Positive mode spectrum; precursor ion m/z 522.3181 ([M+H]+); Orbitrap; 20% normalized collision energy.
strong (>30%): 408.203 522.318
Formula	C28H39N7O3
Rdbe	13
Class	Pteridines and derivatives
Smiles	CCC1C(=O)N(C)c2cnc(Nc3ccc(C(=O)NC4CCN(C)CC4)cc3OC)nc2N1C1CCCC1
